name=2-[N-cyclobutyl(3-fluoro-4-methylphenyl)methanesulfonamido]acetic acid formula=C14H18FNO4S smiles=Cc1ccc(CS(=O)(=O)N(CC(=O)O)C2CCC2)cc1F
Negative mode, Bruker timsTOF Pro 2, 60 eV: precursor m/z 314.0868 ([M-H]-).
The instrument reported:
{"productMz": [149.0400, 128.0712, 123.0611, 122.0530, 109.0460, 100.0408, 89.0399, 79.9579, 63.9632],
 "RelativeIntensity": [3, 100, 46, 13, 18, 69, 11, 53, 22],
 "ann": ["", "C6H10NO2-", "C8H8F-", "C8H7F-", "C7H6F-", "C4H6NO2-", "C7H5-", "O3S-", "O2S-"]}
